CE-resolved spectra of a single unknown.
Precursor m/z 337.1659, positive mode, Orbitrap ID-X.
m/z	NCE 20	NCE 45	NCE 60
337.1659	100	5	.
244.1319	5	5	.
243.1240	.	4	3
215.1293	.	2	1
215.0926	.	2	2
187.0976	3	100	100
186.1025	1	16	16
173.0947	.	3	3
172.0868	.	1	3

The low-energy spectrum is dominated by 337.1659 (C19H21N4O2+), the high-energy spectrum by 187.0976 (C10H11N4+).
Which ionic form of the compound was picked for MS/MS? [M+H]+. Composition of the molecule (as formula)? C19H20N4O2. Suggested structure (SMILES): CC(Oc1ccccc1)C(=O)NCc1cc(-c2ccncc2)nn1C.
